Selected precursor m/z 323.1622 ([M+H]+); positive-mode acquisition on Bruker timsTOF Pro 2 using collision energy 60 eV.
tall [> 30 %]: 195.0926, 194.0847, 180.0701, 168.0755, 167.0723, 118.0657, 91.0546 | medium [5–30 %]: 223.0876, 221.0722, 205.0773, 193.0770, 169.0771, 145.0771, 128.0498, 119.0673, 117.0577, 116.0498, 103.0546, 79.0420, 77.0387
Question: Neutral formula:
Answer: C17H18N6O
Question: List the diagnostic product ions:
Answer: 91.0546 = benzyl/tropylium, 77.0387 = phenyl
Question: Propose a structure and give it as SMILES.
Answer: CNC(=O)c1cccnc1NCc1ccc(Cn2cncn2)cc1
